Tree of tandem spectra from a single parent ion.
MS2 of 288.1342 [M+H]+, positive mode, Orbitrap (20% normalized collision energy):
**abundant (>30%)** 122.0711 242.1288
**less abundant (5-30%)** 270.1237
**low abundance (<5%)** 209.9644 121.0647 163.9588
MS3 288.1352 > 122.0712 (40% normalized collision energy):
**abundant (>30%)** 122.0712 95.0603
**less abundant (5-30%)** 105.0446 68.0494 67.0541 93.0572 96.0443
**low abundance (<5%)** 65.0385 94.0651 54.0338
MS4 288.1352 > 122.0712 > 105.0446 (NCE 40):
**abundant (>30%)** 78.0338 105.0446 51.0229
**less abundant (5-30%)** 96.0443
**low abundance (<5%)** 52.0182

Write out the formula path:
C15H18N3O3+ -(C9H10O3)-> C6H8N3+ -(H3N)-> C6H5N2+
formula: C15H17N3O3
smiles: COc1cccc(C(O)C(=O)N2CCc3cn[nH]c3C2)c1
